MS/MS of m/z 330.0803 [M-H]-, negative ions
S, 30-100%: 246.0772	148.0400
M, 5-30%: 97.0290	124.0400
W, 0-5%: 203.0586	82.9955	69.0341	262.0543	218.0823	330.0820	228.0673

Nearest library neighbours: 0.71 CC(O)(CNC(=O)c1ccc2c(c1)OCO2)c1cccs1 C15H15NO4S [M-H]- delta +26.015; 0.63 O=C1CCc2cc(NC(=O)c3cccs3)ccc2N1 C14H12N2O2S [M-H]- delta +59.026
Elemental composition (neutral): C17H17NO4S
Top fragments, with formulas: 246.0772 C13H12NO4-; 203.0586 C11H9NO3-; 124.0400 C6H6NO2-; 97.0290 C5H5O2-
Identify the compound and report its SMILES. Cc1cc(C(=O)NCC(O)(c2ccoc2)c2cccs2)c(C)o1
MS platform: Orbitrap ID-X
Energy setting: NCE 20
